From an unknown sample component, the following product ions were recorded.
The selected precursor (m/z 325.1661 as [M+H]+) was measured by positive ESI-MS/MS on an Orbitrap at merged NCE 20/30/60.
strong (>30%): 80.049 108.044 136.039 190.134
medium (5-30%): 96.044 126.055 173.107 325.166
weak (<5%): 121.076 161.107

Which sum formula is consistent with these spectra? C18H20N4O2. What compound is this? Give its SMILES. O=C(Cn1ccccc1=O)N1Cc2ncccc2N2CCCC2C1.
